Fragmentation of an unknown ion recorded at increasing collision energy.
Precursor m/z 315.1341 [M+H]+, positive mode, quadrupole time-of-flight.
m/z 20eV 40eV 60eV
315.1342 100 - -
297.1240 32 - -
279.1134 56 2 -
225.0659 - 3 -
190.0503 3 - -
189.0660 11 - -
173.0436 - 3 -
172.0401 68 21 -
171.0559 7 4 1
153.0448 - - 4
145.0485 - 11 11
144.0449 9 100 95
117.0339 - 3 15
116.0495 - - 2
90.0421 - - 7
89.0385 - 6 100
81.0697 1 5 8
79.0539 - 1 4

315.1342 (C17H19N2O4+) dominates at low energy and 89.0385 (C7H5+) at high energy.
FRAGMENTS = 297.1240 C17H17N2O3+, 279.1134 C17H15N2O2+, 189.0660 C10H9N2O2+, 172.0401 C10H6NO2+, 144.0449 C9H6NO+, 89.0385 C7H5+
FORMULA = C17H18N2O4
SMILES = O=C(NC1CCCC(C(=O)O)C1)c1cc2ccccc2c(=O)[nH]1
